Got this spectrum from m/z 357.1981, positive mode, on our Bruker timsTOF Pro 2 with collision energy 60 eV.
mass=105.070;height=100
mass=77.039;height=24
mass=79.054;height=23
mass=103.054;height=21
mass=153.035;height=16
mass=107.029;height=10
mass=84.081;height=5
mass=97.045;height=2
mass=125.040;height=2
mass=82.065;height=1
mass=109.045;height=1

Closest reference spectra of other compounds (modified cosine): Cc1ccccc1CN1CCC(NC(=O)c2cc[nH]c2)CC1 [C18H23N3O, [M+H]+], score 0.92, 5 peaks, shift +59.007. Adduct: [M+H]+. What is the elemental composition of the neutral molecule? C21H25FN2O2. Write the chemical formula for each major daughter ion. 153.035 C8H6FO2+, 105.070 C8H9+, 103.054 C8H7+, 79.054 C6H7+, 77.039 C6H5+. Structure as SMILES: CC(c1ccccc1)N1CCC(NC(=O)c2ccc(CO)c(F)c2)CC1. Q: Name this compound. 3-fluoro-4-(hydroxymethyl)-N-[1-(1-phenylethyl)piperidin-4-yl]benzamide.
